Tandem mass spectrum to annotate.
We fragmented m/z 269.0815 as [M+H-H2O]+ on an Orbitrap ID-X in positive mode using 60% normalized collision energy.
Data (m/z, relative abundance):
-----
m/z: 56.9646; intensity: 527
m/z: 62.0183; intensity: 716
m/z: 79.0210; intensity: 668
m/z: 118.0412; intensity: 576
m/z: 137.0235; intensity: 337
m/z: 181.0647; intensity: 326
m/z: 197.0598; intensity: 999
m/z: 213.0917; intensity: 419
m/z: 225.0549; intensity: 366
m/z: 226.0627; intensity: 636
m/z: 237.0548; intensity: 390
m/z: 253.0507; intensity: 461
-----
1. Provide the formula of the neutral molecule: C16H14O5
2. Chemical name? Isosakuranetin
3. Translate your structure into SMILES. COc1ccc(C2CC(=O)c3c(O)cc(O)cc3O2)cc1
